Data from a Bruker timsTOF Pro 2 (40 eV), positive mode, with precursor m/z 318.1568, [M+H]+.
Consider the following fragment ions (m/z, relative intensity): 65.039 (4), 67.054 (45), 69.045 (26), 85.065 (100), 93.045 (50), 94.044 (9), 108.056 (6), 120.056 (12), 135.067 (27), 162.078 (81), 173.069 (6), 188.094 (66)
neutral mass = 317.1488
precursor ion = C15H20N5O3+
fragments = 188.094 C9H10N5+, 162.078 C7H8N5+, 120.056 C6H6N3+, 85.065 C5H9O+, 69.045 C3H5N2+, 67.054 C5H7+, 65.039 C5H5+
formula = C15H19N5O3
rdbe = 9
groups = amide; pyrazole; pyrimidine
smiles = CC(OCC1CCCO1)C(=O)Nc1cncnc1-n1cccn1
name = 2-[(oxolan-2-yl)methoxy]-N-[4-(1H-pyrazol-1-yl)pyrimidin-5-yl]propanamide
